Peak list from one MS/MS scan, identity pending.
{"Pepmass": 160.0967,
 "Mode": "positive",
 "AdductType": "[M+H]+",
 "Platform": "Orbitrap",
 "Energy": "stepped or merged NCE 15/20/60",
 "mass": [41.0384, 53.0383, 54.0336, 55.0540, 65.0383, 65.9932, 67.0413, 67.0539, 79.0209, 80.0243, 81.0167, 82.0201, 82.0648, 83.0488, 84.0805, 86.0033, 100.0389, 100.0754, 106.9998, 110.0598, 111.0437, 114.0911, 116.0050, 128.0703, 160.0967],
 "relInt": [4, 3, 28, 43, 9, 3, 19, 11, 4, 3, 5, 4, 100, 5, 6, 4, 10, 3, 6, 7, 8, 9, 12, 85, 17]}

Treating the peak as [M+H]+ leaves a neutral of 160.0967 - 1.0073 = 159.0894 Da.
Note: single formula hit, C7H13NO3, err -0.8 ppm, RDBE 2 (window 5 ppm).
Given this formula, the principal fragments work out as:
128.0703 C6H10NO2+, loss of methanol (CH4O)
82.0648 C5H8N+, loss of C2H6O3
67.0413 C4H5N+, loss of C3H9O3
55.0540 C4H7+, loss of C3H7NO3
54.0336 C3H4N+, loss of C4H10O3
With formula C7H13NO3, the structure that explains the spectrum is COC1(C(N)C(=O)O)CCC1.
